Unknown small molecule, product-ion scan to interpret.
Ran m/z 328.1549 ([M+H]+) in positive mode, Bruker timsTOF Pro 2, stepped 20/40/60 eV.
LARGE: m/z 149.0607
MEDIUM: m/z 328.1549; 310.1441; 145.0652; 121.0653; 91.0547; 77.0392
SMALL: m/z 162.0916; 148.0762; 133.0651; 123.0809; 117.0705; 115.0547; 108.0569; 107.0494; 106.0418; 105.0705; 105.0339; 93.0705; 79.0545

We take [M+H]+, so the intact neutral weighs 328.1549 - 1.0073 = 327.1476 Da.
39 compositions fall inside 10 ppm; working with C19H21NO4 (+1.7 ppm; RDBE 10).
Key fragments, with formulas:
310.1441 C19H20NO3+, loss of water (H2O)
149.0607 C9H9O2+, loss of C10H13NO2
145.0652 C10H9O+, loss of C9H13NO3
121.0653 C8H9O+, loss of C11H13NO3
106.0418 C7H6O+, loss of C12H16NO3
91.0547 C7H7+, loss of C12H15NO4; benzyl/tropylium
77.0392 C6H5+, loss of C13H17NO4; phenyl
Spectrum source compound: COc1cc(C(=O)NC2(CO)COc3ccccc3C2)ccc1C, C19H21NO4.
